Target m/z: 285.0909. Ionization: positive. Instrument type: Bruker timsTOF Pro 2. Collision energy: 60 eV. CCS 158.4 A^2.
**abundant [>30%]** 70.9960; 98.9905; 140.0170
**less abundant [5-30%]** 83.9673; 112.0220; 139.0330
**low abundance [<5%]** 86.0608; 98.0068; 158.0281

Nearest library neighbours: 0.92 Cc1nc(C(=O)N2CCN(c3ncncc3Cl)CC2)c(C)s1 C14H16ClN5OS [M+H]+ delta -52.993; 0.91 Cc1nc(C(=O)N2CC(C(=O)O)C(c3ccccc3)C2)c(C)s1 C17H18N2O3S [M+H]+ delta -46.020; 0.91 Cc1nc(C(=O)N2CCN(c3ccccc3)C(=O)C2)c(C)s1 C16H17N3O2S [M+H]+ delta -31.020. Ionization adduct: [M+H]+. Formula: C12H16N2O4S. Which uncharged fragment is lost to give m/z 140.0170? C6H11NO3. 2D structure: Cc1nc(C(=O)N2CCOCC2CC(=O)O)c(C)s1. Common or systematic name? 2-[4-(2,5-dimethyl-1,3-thiazole-4-carbonyl)morpholin-3-yl]acetic acid.
